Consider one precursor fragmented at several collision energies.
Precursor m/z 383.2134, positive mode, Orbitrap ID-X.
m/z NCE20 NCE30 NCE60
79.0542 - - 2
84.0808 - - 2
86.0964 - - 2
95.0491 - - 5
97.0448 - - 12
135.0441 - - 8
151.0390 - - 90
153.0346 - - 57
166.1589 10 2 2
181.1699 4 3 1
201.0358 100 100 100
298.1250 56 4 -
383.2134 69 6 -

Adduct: [M+H]+
Fragments: 298.1250 C15H18F2NO3+; 201.0358 C9H7F2O3+; 166.1589 C11H20N+; 153.0346 C8H6FO2+; 151.0390 C8H7O3+
Formula: C20H28F2N2O3
Smiles: FC(F)Oc1cc2c(cc1CNC1CCC(N3CCCCC3)CC1)OCO2
